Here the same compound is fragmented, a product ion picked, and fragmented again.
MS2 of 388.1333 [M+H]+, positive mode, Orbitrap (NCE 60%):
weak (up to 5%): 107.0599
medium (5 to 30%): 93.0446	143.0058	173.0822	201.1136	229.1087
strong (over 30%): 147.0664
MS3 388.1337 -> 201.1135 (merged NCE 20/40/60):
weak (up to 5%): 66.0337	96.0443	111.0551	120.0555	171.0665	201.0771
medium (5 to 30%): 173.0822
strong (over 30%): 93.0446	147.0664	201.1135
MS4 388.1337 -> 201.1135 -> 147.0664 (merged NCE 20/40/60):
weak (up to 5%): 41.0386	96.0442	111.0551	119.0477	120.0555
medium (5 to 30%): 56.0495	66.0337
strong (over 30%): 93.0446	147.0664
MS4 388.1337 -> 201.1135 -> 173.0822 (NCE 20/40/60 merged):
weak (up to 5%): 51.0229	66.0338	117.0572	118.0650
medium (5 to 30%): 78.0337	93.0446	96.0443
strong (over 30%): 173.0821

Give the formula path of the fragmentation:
C19H20ClFN5O+ -(C8H7ClFNO)-> C11H13N4+ -(C4H6)-> C7H7N4+
C19H20ClFN5O+ -(C8H7ClFNO)-> C11H13N4+ -(C2H4)-> C9H9N4+
formula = C19H19ClFN5O
smiles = O=C(NCc1ccc(F)c(Cl)c1)C1CCN(c2nnc3ccccn23)CC1
name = N-[(3-CHLORO-4-FLUOROPHENYL)METHYL]-1-{[1,2,4]TRIAZOLO[4,3-A]PYRIDIN-3-YL}PIPERIDINE-4-CARBOXAMIDE
